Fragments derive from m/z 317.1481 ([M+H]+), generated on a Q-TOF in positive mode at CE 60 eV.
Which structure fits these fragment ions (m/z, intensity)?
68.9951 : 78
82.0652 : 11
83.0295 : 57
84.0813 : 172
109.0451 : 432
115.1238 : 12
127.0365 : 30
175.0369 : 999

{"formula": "C15H19F3N2O2", "smiles": "CNCC1CCN(C(=O)Cc2ccc(OC(F)(F)F)cc2)C1"}
